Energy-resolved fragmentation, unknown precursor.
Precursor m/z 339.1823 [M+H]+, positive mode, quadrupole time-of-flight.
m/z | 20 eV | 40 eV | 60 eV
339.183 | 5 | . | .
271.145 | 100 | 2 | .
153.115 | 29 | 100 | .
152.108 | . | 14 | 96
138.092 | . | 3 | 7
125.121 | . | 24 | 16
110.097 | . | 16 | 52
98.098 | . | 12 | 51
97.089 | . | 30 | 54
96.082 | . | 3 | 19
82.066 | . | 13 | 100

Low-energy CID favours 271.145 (C16H19N2O2+), whereas high-energy CID favours 82.066 (C5H8N+).
1. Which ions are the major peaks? 271.145 C16H19N2O2+; 152.108 C9H14NO+; 125.121 C8H15N+; 110.097 C7H12N+; 98.098 C6H12N+; 97.089 C6H11N+; 96.082 C6H10N+; 82.066 C5H8N+
2. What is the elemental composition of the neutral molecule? C19H22N4O2
3. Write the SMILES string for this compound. CC(Oc1ccc(C#N)cc1)C(=O)N1CCCCC1Cn1cccn1
